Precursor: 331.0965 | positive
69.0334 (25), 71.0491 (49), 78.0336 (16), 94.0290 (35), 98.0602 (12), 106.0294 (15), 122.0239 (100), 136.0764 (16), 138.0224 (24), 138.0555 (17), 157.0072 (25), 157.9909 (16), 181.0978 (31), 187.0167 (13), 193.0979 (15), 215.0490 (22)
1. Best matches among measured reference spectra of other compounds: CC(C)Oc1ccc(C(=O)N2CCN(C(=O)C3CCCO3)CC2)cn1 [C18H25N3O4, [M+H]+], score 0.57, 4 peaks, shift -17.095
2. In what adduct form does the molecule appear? [M+H]+
3. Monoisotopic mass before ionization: 330.0886
4. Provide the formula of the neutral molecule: C13H18N2O6S
5. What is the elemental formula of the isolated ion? C13H19N2O6S+
6. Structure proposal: CC(COC1CCOC1)NS(=O)(=O)c1ccc(C(=O)O)nc1
7. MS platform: Bruker timsTOF Pro 2
8. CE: 40 eV
9. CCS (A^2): 169.0
